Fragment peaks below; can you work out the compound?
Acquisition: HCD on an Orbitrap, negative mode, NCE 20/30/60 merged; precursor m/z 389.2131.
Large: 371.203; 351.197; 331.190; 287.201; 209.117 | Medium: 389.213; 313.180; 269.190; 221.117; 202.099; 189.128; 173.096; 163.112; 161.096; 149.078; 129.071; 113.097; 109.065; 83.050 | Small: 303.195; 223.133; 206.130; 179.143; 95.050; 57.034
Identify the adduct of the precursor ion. [M-H]-. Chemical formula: C20H32F2O5. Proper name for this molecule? Prostan-1-oic acid, 16,16-difluoro-11-hydroxy-9,15-dioxo-, (11alpha)-. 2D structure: C1(CCCCCCC(=O)O)C(=O)CC(O)C1CCC(=O)C(F)(F)CCCC.
